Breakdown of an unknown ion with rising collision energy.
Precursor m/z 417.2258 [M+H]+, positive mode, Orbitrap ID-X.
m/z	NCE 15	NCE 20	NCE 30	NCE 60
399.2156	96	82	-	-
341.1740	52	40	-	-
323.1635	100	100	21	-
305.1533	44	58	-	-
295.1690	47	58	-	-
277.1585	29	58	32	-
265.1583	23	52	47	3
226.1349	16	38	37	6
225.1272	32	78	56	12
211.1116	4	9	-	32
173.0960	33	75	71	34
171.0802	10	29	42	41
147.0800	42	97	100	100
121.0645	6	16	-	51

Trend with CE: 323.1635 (C21H23O3+) dominant early, 147.0800 (C10H11O+) dominant late.
Major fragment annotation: 399.2156 C24H31O5+; 341.1740 C21H25O4+; 323.1635 C21H23O3+; 305.1533 C21H21O2+; 295.1690 C20H23O2+; 277.1585 C20H21O+; 265.1583 C19H21O+; 226.1349 C16H18O+. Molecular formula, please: C24H32O6. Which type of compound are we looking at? Hydroxysteroids. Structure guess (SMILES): CC1(C)OC2CC3C4CCC5=CC(=O)C=CC5(C)C4C(O)CC3(C)C2(C(=O)CO)O1. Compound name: Desonide.
